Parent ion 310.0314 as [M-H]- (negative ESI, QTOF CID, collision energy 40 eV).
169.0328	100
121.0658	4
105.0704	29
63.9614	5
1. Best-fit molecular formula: C14H14ClNO3S
2. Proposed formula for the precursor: C14H13ClNO3S-
3. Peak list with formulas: 169.0328 C8H9O2S-, 105.0704 C8H9-, 63.9614 O2S-
4. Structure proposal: Cc1ccc(S(=O)(=O)Nc2c(O)cccc2Cl)cc1C
